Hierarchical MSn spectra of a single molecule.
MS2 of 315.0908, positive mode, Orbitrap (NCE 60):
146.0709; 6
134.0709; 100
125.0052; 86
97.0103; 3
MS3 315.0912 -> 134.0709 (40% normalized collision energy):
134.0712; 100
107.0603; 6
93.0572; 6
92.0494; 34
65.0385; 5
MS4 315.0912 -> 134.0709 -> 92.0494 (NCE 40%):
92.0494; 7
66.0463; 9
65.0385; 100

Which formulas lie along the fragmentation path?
C15H15N4O2S+ -(C8H7NO2S)-> C7H8N3+ -(CH2N2)-> C6H6N+
So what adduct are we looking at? [M+H]+
Chemical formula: C15H14N4O2S
Annotation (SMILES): Cc1ccsc1C(=O)NCC(=O)Nc1nc2ccccc2[nH]1
Which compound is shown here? N-(1H-1,3-BENZODIAZOL-2-YL)-2-[(3-METHYLTHIOPHEN-2-YL)FORMAMIDO]ACETAMIDE
